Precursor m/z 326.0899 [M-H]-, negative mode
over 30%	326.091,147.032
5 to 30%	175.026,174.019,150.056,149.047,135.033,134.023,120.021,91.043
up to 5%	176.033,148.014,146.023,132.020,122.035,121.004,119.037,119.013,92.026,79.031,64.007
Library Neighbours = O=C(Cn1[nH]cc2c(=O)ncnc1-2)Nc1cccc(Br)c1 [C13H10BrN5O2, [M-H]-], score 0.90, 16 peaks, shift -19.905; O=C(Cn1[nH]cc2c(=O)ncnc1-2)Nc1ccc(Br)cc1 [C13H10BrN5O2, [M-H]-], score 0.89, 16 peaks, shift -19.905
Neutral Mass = 327.0968
Candidate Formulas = C15H13N5O4 (+1.3 ppm), C11H17F3N3O3P (+3.7 ppm), C13H10FN9O (-6.3 ppm), C12H17N5O4S (-9.0 ppm); 56 CHNOPSFCl formulas within 10 ppm
Formula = C15H13N5O4
Groups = ester, amide, methoxy, benzene ring, pyrazole, pyrimidine
Smiles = COC(=O)c1cccc(NC(=O)Cn2[nH]cc3c(=O)ncnc2-3)c1
Name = methyl 3-(2-{4-oxo-1H,2H,4H-pyrazolo[3,4-d]pyrimidin-1-yl}acetamido)benzoate
Instrument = Bruker timsTOF Pro 2
Collision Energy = 20/40/60 eV combined
Ccs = 178.6
